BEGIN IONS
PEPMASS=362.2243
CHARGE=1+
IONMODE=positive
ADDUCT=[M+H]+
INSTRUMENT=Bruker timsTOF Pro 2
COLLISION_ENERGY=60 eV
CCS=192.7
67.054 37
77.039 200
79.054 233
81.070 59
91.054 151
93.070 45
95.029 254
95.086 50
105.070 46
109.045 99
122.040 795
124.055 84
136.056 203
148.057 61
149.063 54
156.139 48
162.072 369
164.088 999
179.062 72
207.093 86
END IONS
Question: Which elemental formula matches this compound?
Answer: C20H28FN3O2
Question: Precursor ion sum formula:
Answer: C20H29FN3O2+
Question: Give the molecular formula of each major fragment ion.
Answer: 164.088 C10H11FN+, 162.072 C10H9FN+, 122.040 C7H5FN+
Question: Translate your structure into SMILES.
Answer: COCC1(C2CCC2)CN(C(=O)NC2CCN(c3ccc(F)cc3)C2)C1
